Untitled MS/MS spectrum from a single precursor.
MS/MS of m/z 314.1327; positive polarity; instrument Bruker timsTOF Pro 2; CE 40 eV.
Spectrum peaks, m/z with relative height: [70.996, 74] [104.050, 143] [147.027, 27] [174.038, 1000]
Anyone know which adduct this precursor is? [M+H]+
If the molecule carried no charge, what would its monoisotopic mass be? 313.1249
Formula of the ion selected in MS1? C17H20N3OS+
Write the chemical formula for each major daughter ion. 174.038 C10H8NS+; 104.050 C7H6N+
Suggest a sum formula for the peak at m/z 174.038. C10H8NS+
Single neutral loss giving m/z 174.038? C7H12N2O
Which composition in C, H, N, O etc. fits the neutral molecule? C17H19N3OS
Rings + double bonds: 10
Detected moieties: amide, tertiary amine, benzene ring, thiazole
Exam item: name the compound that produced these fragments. N-{1-[(2-phenyl-1,3-thiazol-4-yl)methyl]azetidin-3-yl}cyclopropanecarboxamide
Annotation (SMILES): O=C(NC1CN(Cc2csc(-c3ccccc3)n2)C1)C1CC1
